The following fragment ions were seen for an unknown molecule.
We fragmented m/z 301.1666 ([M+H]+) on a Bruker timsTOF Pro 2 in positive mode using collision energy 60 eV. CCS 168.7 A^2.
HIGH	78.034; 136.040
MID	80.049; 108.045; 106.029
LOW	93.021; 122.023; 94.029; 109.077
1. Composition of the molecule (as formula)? C16H20N4O2
2. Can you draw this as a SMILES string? COc1ncccc1C(=O)N1CCCC(c2cc(C)[nH]n2)C1
3. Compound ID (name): 2-methoxy-3-[3-(5-methyl-1H-pyrazol-3-yl)piperidine-1-carbonyl]pyridine
